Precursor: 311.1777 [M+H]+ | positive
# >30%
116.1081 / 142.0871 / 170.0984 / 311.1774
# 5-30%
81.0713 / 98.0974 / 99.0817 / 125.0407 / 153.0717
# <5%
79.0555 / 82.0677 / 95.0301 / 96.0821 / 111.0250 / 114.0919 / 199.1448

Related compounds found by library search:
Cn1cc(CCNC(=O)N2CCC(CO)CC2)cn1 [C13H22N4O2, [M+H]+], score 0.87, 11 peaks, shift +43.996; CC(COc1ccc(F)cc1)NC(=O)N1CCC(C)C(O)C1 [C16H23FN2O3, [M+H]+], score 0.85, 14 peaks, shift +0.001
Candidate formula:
C16H23FN2O3
What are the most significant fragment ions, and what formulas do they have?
170.0984 C9H13FNO+, 142.0871 C7H12NO2+, 116.1081 C6H14NO+
Functional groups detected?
alcohol; urea; benzene ring; pyrrolidine; aryl fluoride
SMILES:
CC(COc1ccc(F)cc1)NC(=O)N1CCC(C)C1CO
Which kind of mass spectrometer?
Bruker timsTOF Pro 2
Collision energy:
20/40/60 eV combined
Collision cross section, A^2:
175.8
